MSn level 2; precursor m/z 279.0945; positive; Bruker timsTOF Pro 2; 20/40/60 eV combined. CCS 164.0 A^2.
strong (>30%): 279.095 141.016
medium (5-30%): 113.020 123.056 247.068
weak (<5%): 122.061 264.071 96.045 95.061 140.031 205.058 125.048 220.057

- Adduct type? [M+H]+
- Neutral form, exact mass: 278.0867
- Molecular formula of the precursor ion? C14H13F2N2O2+
- For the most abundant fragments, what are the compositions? 247.068 C13H9F2N2O+, 141.016 C7H3F2O+, 113.020 C6H3F2+
- What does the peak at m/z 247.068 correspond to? C13H9F2N2O+
- Annotated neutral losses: CH4O (methanol) to 247.068
- Give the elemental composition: C14H12F2N2O2
- Degrees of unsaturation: 9
- Groups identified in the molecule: amide, methoxy, benzene ring, pyridine, aryl fluoride
- Structure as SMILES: c1c(F)cc(C(=O)Nc2ccc(OC)nc2C)cc1F
